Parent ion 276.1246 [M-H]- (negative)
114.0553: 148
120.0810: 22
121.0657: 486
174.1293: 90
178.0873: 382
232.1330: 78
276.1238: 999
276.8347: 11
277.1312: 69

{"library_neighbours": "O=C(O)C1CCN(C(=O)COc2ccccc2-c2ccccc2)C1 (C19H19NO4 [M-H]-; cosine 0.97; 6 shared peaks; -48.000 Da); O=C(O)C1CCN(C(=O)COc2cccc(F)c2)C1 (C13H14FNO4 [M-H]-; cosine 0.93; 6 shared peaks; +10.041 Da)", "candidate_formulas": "C15H19NO4 (+1.7 ppm), C10H19F4NO3 (+6.4 ppm), C6H18F3N7S (+8.0 ppm), C15H20ClN3 (-9.7 ppm); 15 CHNOPSFCl formulas within 10 ppm", "formula": "C15H19NO4", "fragments": "232.1330 C14H18NO2-; 178.0873 C10H12NO2-; 174.1293 C12H16N-; 121.0657 C8H9O-; 114.0553 C5H8NO2-", "groups": "carboxylic acid; amide; benzene ring; pyrrolidine", "smiles": "Cc1cccc(C)c1OCC(=O)N1CCC(C(=O)O)C1", "instrument": "Bruker timsTOF Pro 2", "collision_energy": "20 eV"}
